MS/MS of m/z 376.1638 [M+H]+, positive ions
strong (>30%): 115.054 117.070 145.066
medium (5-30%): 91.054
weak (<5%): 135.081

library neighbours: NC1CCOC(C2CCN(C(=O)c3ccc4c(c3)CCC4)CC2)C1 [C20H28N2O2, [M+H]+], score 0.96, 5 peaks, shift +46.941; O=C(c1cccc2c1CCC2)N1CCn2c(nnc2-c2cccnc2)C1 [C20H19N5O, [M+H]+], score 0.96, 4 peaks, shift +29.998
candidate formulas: C11H23F2N5O7 (-0.1 ppm), C20H20F3N3O (+1.8 ppm), C14H22FN5O6 (+3.0 ppm), C14H25N5O5S (-3.0 ppm), C12H30N3O6PS (-7.4 ppm); 82 CHNOPSFCl formulas within 10 ppm
formula: C20H20F3N3O
fragments: 145.066 C10H9O+; 117.070 C9H9+; 115.054 C9H7+; 91.054 C7H7+
rdbe: 11
smiles: O=C(c1ccc2c(c1)CCC2)N1CCN(c2ccc(C(F)(F)F)cn2)CC1
name: 1-(2,3-dihydro-1H-indene-5-carbonyl)-4-[5-(trifluoromethyl)pyridin-2-yl]piperazine
instrument: Bruker timsTOF Pro 2
collision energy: 60 eV
ccs: 185.3
